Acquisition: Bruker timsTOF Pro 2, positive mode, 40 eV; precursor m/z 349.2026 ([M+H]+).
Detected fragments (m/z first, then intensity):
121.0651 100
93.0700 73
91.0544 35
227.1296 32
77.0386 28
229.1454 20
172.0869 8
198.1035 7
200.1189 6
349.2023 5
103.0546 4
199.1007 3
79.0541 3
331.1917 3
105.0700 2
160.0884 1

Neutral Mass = 348.1950
Candidate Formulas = C21H24N4O (+0.9 ppm), C10H27ClF2N8O (-3.2 ppm), C18H30F2O2S (+5.4 ppm), C17H30ClFN2O2 (-7.6 ppm), C18H34ClO2P (-9.1 ppm); 36 CHNOPSFCl formulas within 10 ppm
Formula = C21H24N4O
Fragments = 227.1296 C13H15N4+, 121.0651 C8H9O+, 93.0700 C7H9+, 91.0544 C7H7+, 77.0386 C6H5+
Rdbe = 12
Smiles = C1C(c2n[nH]c(-c3ccccc3)n2)CCCN1Cc1ccc(CO)cc1
Name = (4-{[3-(5-phenyl-1H-1,2,4-triazol-3-yl)piperidin-1-yl]methyl}phenyl)methanol
